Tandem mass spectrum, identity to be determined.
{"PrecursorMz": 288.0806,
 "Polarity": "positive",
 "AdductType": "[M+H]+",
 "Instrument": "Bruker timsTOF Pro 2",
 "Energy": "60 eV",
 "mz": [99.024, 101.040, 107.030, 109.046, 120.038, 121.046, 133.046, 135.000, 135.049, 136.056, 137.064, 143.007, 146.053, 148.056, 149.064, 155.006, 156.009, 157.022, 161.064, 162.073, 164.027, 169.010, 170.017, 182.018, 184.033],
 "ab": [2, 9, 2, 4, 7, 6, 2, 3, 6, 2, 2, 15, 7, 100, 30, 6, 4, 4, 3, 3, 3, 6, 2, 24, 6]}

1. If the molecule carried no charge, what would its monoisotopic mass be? 287.0724
2. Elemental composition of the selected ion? C13H16ClFNO3+
3. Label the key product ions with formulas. 182.018 C9H6ClFN+, 149.064 C9H8FN+, 148.056 C9H7FN+, 146.053 C10H7F+, 143.007 C7H5ClF+
4. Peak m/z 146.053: C10H7F+
5. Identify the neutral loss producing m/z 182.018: C4H10O3
6. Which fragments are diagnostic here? 109.046 = fluorobenzyl
7. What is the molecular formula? C13H15ClFNO3
8. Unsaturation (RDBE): 6
9. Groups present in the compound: carboxylic acid; tertiary amine; benzene ring; morpholine; aryl fluoride; aryl chloride
10. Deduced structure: CC(C(=O)O)N1CCOC(c2ccc(F)c(Cl)c2)C1
